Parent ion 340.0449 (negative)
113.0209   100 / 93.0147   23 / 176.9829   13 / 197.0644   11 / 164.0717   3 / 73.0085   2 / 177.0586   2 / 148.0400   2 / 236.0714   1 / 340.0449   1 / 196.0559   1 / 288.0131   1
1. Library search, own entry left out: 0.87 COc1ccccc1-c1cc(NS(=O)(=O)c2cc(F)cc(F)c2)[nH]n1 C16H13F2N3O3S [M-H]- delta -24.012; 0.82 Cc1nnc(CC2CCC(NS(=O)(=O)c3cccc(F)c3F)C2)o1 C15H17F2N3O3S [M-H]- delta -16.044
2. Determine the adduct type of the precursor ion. [M-H]-
3. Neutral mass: 341.0533
4. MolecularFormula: C15H13F2NO4S
5. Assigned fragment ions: 176.9829 C6H3F2O2S-, 113.0209 C6H3F2-, 93.0147 C6H2F-
6. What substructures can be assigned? ester; methoxy; aniline nitrogen; sulfonamide; benzene ring; aryl fluoride
7. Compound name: methyl 3-(2,4-difluorobenzenesulfonamido)-4-methylbenzoate
8. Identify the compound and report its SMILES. Fc1cc(F)ccc1S(=O)(=O)Nc1cc(C(=O)OC)ccc1C
9. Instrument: Bruker timsTOF Pro 2
10. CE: 40 eV
11. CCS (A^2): 171.4
